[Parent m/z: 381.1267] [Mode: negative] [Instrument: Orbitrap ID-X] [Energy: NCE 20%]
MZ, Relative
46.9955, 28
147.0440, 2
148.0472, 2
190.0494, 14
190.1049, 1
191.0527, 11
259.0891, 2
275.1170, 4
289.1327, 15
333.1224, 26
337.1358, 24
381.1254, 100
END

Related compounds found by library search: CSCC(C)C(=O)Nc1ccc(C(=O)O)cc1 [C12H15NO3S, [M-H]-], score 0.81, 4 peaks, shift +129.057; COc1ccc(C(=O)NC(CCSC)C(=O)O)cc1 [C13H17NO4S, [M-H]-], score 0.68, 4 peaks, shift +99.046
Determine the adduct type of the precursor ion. [M-H]-
Formula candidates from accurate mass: C15H25Cl2FN4O2 (+0.3 ppm), C21H22N2O3S (-3.0 ppm), C15H21F3N2O6 (-3.1 ppm), C18H32Cl2S2 (+4.5 ppm); 64 CHNOPSFCl formulas within 5 ppm
Best-fit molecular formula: C21H22N2O3S
Formula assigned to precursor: C21H21N2O3S-
Major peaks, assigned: 337.1358 C20H21N2OS-; 333.1224 C20H17N2O3-; 46.9955 CH3S-
Does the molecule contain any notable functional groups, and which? carboxylic acid, amide, thioether, benzene ring, indole
Give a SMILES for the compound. CSCCC(NC(=O)c1ccc2ccn(Cc3ccccc3)c2c1)C(=O)O
